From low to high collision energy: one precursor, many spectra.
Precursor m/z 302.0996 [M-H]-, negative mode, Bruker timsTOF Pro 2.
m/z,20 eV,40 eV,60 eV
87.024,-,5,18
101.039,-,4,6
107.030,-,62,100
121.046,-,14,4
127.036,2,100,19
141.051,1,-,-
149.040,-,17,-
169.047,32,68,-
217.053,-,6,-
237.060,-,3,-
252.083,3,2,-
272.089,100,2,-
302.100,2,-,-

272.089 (C16H12F2NO-) is most intense at low collision energy but is overtaken by 107.030 (C7H4F-) at high collision energy.
{"fragments": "272.089 C16H12F2NO-, 127.036 C7H5F2-, 121.046 C8H6F-, 107.030 C7H4F-, 87.024 C7H3-", "formula": "C17H15F2NO2", "smiles": "O=C(NC1(c2ccccc2)COC1)c1ccc(C(F)F)cc1"}
